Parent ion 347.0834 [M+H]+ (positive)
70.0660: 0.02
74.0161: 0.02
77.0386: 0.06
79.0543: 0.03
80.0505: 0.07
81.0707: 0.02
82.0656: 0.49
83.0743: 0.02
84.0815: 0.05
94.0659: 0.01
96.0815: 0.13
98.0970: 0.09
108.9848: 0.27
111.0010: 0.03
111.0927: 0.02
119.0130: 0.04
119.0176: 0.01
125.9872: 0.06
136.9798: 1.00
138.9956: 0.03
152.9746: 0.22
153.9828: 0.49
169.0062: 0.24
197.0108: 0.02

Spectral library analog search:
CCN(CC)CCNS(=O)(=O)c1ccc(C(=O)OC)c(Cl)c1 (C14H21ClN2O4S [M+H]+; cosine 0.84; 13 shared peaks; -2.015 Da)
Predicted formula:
C14H19ClN2O4S
Formula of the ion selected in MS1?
C14H20ClN2O4S+
MS2 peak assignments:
98.0970 C6H12N+; 96.0815 C6H10N+; 82.0656 C5H8N+
Putative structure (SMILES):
C1CNCC(CNS(=O)(=O)c2ccc(C(=O)OC)c(Cl)c2)C1
Instrument:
Bruker timsTOF Pro 2
Which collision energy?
60 eV
Collision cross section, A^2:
184.6
